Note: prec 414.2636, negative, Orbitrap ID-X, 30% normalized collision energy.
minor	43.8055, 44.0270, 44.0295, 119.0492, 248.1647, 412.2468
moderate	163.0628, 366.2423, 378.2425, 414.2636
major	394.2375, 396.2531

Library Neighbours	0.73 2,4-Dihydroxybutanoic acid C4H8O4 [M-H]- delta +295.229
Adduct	[M-H]-
Formula	C25H37NO4
Fragments	396.2531 C25H34NO3-, 378.2425 C25H32NO2-, 366.2423 C24H32NO2-, 163.0628 C9H9NO2-
Neutral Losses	H2O (water) to 396.2531, H4O2 (two waters) to 378.2425
Rdbe	8
Smiles	OCc1cc(C(O)CNCCCCCCOCCCCc2ccccc2)ccc1O
Name	salmeterol
